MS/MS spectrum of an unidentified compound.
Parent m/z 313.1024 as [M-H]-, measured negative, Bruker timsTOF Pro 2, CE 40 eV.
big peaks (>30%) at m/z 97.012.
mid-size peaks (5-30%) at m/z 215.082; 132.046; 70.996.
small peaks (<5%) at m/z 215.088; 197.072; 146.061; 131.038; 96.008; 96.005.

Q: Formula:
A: C17H18N2O2S
Q: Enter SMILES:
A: c1cc(C(=O)NC2CC2)cc(NC(=O)c2sccc2C)c1C
